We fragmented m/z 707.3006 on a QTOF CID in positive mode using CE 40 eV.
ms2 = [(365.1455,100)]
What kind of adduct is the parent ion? [2M+Na]+
Deduce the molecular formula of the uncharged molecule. C17H21F3N2O2
Identify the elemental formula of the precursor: C34H42F6N4NaO4+
